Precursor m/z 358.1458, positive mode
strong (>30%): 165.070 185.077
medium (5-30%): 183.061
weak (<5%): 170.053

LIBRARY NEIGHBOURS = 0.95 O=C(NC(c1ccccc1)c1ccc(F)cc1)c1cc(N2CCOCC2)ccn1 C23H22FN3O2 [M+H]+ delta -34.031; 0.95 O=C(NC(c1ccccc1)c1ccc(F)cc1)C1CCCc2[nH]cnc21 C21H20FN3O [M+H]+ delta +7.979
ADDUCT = [M+H]+
CANDIDATE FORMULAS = C20H20FNO4 (+2.5 ppm), C23H19NO3 (+5.7 ppm), C17H24FNO4S (-7.0 ppm); 69 CHNOPSFCl formulas within 10 ppm
FORMULA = C20H20FNO4
PRECURSOR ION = C20H21FNO4+
FRAGMENTS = 185.077 C13H10F+; 183.061 C13H8F+; 165.070 C13H9+
SMILES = CC1CC(C(=O)NC(c2ccccc2)c2cccc(F)c2)OC1C(=O)O
INSTRUMENT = Bruker timsTOF Pro 2
COLLISION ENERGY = 40 eV
CCS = 187.0
